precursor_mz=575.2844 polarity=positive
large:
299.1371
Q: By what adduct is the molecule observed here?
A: [2M+Na]+
Q: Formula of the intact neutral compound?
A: C15H20N2O3
Q: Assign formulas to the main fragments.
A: 299.1371 C15H20N2NaO3+
Q: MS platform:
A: Bruker timsTOF Pro 2
Q: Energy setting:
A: 20/40/60 eV combined
Q: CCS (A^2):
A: 244.4
